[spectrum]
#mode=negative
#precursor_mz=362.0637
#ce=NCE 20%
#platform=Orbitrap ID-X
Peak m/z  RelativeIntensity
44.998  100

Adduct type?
[M+HCOO]-
Calculate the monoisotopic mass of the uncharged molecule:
317.0655
Which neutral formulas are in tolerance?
C12H11ClF3N5 (0.0 ppm), C8H12F4N5O2P (-3.1 ppm), C9H18Cl2FN5S (+3.5 ppm), C23H8FN (+4.5 ppm), C15H9F6N (+5.0 ppm); 34 CHNOPSFCl formulas within 5 ppm
Which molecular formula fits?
C12H11ClF3N5
Groups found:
pyrazole, pyrimidine, trifluoromethyl, aryl chloride
Give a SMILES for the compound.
FC(F)(F)c1cc(N2CC(Cn3cc(Cl)cn3)C2)ncn1
